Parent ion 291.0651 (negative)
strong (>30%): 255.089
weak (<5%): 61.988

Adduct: [M+Cl]-
Candidate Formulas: C13H20OS2 (+0.6 ppm), C13H12N4O2 (-1.3 ppm), C8H13ClN8 (+2.1 ppm), C8H12F4N4O (+3.8 ppm), C10H21FO2S2 (-3.9 ppm); 10 CHNOPSFCl formulas within 5 ppm
Formula: C13H12N4O2
Neutral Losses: ClH (hydrogen chloride) to 255.089
Smiles: O=C1CCc2cc(C(=O)Nc3ccn[nH]3)ccc2N1
Instrument: Orbitrap ID-X
Collision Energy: 15% (normalized)
